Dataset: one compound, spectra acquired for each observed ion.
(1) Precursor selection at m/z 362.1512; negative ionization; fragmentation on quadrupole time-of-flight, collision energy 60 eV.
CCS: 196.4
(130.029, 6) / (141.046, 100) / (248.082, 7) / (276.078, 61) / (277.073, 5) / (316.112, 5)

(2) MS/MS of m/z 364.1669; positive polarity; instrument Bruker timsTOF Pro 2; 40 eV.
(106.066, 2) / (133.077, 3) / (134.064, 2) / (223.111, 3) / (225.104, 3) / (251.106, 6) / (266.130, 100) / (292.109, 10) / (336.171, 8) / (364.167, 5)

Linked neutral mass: 363.1585 from 362.1512 as [M-H]-, 363.1596 from 364.1669 as [M+H]+
Formula: C21H21N3O3
Fragment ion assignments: from the [M+H]+ precursor, 336.171 C20H22N3O2+, 292.109 C17H14N3O2+, 266.130 C16H16N3O+
Q: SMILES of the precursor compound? COc1cccc(-c2cc(NC(=O)C3CCCO3)n(-c3ccccc3)n2)c1
Record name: N-[3-(3-methoxyphenyl)-1-phenyl-1H-pyrazol-5-yl]oxolane-2-carboxamide
